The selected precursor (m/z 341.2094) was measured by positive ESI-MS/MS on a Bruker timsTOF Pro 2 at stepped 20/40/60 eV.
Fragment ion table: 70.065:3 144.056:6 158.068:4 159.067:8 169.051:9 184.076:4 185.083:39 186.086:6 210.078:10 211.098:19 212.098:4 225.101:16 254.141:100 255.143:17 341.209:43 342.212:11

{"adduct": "[M+H]+", "neutral_mass": "340.2012", "formula": "C18H24N6O", "fragments": "254.141 C14H16N5+, 211.098 C12H11N4+, 210.078 C11H8N5+, 185.083 C10H9N4+, 169.051 C9H5N4+, 159.067 C8H7N4+, 144.056 C8H6N3+, 70.065 C4H8N+", "smiles": "CC(C)NC(=O)C(C)N1CCN(c2nc3ccccn3c2C#N)CC1", "name": "2-(4-{3-cyanoimidazo[1,2-a]pyridin-2-yl}piperazin-1-yl)-N-(propan-2-yl)propanamide"}
